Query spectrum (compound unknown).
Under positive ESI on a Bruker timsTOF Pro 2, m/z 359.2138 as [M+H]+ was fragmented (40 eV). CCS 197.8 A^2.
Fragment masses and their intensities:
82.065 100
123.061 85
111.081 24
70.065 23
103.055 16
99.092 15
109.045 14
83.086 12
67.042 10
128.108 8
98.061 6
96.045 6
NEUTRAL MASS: 358.2057
PRECURSOR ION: C21H28FN2O2+
FRAGMENTS: 123.061 C8H8F+, 111.081 C7H11O+, 82.065 C5H8N+
DIAGNOSTIC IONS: 109.045 = fluorobenzyl; 70.065 = pyrrolinium (proline/pyrrolidine immonium)
FORMULA: C21H27FN2O2
RDBE: 9
GROUPS: amide; benzene ring; piperidine; pyrrolidine; aryl fluoride
SMILES: CCCC1CC1C(=O)N1CC2C(C1)C2NC(=O)CCc1ccccc1F
